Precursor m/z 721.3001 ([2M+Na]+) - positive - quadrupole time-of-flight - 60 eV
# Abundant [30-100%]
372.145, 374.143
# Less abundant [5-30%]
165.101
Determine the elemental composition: C18H24ClN3O2. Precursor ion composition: C36H48Cl2N6NaO4+. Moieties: amide, urea, benzene ring, aryl chloride. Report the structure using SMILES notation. CC(=O)N1CCCN(C(=O)NCC2(c3ccc(Cl)cc3)CC2)CC1.
